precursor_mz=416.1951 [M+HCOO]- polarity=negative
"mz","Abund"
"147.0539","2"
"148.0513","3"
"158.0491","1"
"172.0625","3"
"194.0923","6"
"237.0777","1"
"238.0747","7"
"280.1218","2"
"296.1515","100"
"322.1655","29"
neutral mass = 371.1957
formula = C19H25N5O3
fragments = 296.1515 C16H18N5O-
groups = alcohol; benzene ring; imidazole; pyrimidine
name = 2-{6-[methyl({[3-(propan-2-yloxy)phenyl]methyl})amino]-9H-purin-9-yl}propane-1,3-diol
smiles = CC(C)Oc1cccc(CN(C)c2ncnc3c2ncn3C(CO)CO)c1
instrument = Bruker timsTOF Pro 2
collision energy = 40 eV
ccs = 200.6
